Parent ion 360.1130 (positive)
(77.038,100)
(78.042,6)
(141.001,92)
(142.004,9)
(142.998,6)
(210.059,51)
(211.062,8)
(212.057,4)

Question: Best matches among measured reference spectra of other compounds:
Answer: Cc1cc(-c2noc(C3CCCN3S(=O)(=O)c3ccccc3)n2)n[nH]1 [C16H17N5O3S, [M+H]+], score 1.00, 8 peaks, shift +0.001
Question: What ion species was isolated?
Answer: [M+H]+
Question: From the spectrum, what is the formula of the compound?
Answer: C16H17N5O3S
Question: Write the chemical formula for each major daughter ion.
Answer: 210.059 C10H12NO2S+; 141.001 C6H5O2S+; 77.038 C6H5+
Question: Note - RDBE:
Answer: 11
Question: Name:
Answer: 5-[(2R)-1-(benzenesulfonyl)pyrrolidin-2-yl]-3-(4-methyl-1H-pyrazol-3-yl)-1,2,4-oxadiazole
Question: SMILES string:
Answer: Cc1c[nH]nc1-c1noc(C2CCCN2S(=O)(=O)c2ccccc2)n1
Question: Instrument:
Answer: Bruker timsTOF Pro 2
Question: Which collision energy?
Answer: 40 eV
Question: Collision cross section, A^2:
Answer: 180.3
